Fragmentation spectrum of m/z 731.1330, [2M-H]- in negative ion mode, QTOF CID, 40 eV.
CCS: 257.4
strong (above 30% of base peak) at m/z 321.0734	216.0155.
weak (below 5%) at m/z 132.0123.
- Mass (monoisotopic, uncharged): 366.0708
- Which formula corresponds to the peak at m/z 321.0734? C15H17N2O2S2-
- Deduce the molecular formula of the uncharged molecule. C16H18N2O4S2
- Elucidated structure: c1c(S(=O)(=O)N(Cc2ccc(C)nc2)CC2CC2)csc1C(=O)O
